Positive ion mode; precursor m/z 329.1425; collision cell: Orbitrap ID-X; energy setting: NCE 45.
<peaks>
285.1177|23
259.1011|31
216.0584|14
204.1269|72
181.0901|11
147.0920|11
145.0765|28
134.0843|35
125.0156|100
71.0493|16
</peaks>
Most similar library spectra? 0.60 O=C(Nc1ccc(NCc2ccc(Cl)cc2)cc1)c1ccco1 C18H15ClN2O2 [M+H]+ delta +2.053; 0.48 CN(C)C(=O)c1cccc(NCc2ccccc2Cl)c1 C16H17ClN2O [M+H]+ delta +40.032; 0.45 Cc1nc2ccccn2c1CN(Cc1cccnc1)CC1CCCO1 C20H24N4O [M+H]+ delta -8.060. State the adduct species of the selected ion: [M+H]+. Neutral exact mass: 328.1342. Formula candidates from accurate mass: C16H22ClFN2O2 (-0.5 ppm), C16H24O5S (+2.4 ppm), C18H26Cl2O (-2.6 ppm), C19H21ClN2O (+3.0 ppm), C10H17FN10S (+3.0 ppm); 22 CHNOPSFCl formulas within 5 ppm. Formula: C19H21ClN2O. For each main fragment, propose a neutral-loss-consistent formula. 285.1177 C17H18ClN2+; 259.1011 C15H16ClN2+; 145.0765 C9H9N2+; 134.0843 C8H10N2+; 125.0156 C7H6Cl+. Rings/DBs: 10. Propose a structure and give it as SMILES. CC1CCN(c2cc(N)cc(C(=O)c3ccc(Cl)cc3)c2)CC1.
